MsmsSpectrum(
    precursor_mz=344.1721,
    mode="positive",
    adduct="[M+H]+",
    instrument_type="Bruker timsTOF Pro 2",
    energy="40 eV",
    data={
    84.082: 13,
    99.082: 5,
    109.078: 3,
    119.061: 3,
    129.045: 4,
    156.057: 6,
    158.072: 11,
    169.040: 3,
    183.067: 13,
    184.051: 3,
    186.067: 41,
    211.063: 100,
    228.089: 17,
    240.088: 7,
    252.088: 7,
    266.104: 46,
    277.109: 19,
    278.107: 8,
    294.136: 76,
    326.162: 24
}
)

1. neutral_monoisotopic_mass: 343.1644
2. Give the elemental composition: C17H21N5O3
3. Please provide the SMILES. COCCC(C)(O)CNc1nc2c(cnn2-c2ccccc2)c(=O)[nH]1
